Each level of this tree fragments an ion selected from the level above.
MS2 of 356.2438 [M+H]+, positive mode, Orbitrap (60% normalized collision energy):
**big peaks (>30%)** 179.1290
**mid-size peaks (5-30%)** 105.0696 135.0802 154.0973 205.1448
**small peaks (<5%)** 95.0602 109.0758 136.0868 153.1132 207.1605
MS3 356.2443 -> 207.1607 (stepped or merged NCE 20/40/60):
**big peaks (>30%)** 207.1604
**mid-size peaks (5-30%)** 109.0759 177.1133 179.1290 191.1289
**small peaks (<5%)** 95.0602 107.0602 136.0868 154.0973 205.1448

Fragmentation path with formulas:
C20H30N5O+ -(C9H11NO)-> C11H19N4+
formula: C20H29N5O
smiles: COc1ccc(CCN2CCN(c3nc(C)cc(N(C)C)n3)CC2)cc1
name: 2-{4-[2-(4-methoxyphenyl)ethyl]piperazin-1-yl}-N,N,6-trimethylpyrimidin-4-amine
